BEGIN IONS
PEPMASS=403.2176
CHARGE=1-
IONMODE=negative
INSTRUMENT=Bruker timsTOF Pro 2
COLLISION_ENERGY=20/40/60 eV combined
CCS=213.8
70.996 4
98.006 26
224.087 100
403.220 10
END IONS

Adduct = [M-H]-
Neutral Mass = 404.2246
Formula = C21H32N4O2S
Precursor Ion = C21H31N4O2S-
Smiles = Cc1ncsc1C(=O)NC1CCN(C(=O)NC2CCC3CCCCC3C2)CC1
Name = N-(decahydronaphthalen-2-yl)-4-(4-methyl-1,3-thiazole-5-amido)piperidine-1-carboxamide
